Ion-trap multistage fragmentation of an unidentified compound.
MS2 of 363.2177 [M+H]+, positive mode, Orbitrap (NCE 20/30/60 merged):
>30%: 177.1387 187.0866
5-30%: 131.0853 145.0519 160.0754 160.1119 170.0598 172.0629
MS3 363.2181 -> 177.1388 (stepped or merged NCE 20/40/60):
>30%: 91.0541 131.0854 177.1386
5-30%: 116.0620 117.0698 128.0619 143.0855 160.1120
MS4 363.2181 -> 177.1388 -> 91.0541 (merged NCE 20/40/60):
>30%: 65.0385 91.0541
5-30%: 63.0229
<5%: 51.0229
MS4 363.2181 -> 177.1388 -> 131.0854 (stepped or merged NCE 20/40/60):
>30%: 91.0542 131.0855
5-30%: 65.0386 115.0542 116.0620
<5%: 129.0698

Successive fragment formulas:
C22H27N4O+ -(C11H10N2O)-> C11H17N2+ -(C4H10N2)-> C7H7+
C22H27N4O+ -(C11H10N2O)-> C11H17N2+ -(CH6N2)-> C10H11+
1. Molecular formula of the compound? C22H26N4O
2. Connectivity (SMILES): c1ccccc1C1CN(Cc2cn[nH]c2-c2ccc(OC)cc2)CC1CN
